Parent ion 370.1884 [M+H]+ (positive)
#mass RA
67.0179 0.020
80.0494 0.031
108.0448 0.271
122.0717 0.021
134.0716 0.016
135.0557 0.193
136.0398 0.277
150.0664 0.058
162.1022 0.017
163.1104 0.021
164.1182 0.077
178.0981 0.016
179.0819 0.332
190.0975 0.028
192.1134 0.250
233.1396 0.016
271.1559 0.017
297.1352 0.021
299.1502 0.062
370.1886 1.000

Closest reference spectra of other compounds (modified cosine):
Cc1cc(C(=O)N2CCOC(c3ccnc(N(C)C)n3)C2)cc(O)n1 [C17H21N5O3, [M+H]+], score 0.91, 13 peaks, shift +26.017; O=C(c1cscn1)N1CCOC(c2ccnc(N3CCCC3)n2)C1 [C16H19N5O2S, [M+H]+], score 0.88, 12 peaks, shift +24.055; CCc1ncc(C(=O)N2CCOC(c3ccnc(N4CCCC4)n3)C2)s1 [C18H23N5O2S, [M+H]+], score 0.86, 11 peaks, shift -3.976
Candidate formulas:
C16H24FN5O4 (-0.3 ppm), C19H23N5O3 (+2.8 ppm), C14H29F2N5S2 (-5.7 ppm), C16H24F5N3O (-7.7 ppm); 50 CHNOPSFCl formulas within 10 ppm
Identify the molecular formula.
C19H23N5O3
Q: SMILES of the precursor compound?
Cc1cc(C(=O)N2CCOC(c3ccnc(N4CCCC4)n3)C2)cc(O)n1
MS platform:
Bruker timsTOF Pro 2
Energy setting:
stepped 20/40/60 eV
CCS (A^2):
188.4
